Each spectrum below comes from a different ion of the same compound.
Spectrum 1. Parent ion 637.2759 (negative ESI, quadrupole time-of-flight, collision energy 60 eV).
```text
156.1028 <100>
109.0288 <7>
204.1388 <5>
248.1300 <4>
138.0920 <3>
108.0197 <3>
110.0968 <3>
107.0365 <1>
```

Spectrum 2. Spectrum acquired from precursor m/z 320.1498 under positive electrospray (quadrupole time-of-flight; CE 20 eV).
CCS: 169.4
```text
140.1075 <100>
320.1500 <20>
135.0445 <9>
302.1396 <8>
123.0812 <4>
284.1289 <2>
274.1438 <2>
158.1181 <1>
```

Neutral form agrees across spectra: 319.1416 from 637.2759 as [2M-H]-; 319.1425 from 320.1498 as [M+H]+.
{"formula": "C17H21NO5", "fragments": "from the [M+H]+ precursor, 302.1396 C17H20NO4+, 140.1075 C8H14NO+, 135.0445 C8H7O2+, 123.0812 C8H11O+", "smiles": "O=C(O)CCC1CCCCN1C(=O)C1COc2ccccc2O1", "name": "3-[1-(2,3-dihydro-1,4-benzodioxine-2-carbonyl)piperidin-2-yl]propanoic acid"}
